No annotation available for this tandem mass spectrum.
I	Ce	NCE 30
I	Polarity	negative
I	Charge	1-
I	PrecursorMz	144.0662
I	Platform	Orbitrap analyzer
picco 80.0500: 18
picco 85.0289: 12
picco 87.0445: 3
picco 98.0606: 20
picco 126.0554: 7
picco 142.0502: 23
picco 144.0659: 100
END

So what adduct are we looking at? [M-H]-
Chemical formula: C6H11NO3
Give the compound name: 4-Hydroxy-2-methylpyrrolidine-2-carboxylic acid
Structure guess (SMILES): CC1(C(=O)O)CC(O)CN1
